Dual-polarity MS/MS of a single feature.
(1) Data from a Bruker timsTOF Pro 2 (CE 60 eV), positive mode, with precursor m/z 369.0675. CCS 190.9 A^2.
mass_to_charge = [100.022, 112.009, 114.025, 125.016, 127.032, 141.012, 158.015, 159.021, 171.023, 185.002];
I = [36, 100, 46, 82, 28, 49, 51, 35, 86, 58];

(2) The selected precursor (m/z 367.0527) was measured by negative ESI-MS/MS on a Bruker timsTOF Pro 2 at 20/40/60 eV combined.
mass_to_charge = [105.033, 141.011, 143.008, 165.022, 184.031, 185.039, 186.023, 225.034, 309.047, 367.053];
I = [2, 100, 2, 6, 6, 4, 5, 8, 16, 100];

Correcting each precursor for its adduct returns 368.0602 from 369.0675 as [M+H]+, 368.0600 from 367.0527 as [M-H]-.
Q: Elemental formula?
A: C16H17ClN2O4S
Q: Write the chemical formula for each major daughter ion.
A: from the [M-H]- precursor, 309.047 C14H14ClN2O2S-; 225.034 C9H9N2O3S-; 185.039 C7H9N2O2S-; 184.031 C7H8N2O2S-; 141.011 C7H6ClO-
Q: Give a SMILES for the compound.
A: c1(C(=O)OCC)sc(NC(=O)COc2ccc(Cl)cc2C)nc1C
